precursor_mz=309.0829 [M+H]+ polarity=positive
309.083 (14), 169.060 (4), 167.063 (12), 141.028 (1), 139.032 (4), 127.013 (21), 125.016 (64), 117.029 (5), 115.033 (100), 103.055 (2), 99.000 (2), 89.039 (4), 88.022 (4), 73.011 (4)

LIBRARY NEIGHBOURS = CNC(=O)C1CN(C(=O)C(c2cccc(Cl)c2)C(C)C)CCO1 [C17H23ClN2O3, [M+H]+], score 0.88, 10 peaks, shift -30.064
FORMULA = C15H17ClN2OS
GROUPS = amide; benzene ring; thiazole; aryl chloride
SMILES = Cc1csc(NC(=O)C(c2ccc(Cl)cc2)C(C)C)n1
NAME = 2-(4-chlorophenyl)-3-methyl-N-(4-methyl-1,3-thiazol-2-yl)butanamide
INSTRUMENT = Bruker timsTOF Pro 2
COLLISION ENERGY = stepped 20/40/60 eV
CCS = 174.5
